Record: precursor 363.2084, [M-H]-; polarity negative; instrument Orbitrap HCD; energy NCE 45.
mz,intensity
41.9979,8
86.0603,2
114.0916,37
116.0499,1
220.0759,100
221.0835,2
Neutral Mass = 364.2151
Precursor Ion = C23H27N2O2-
Fragments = 220.0759 C15H10NO-, 114.0916 C6H12NO-, 41.9979 CNO-
Diagnostic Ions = 41.9979 = cyanate
Formula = C23H28N2O2
Rdbe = 11
Groups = amide; methoxy; benzene ring; indole
Smiles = CCC(CC)C(=O)NCC(c1ccc(OC)cc1)c1c[nH]c2ccccc12
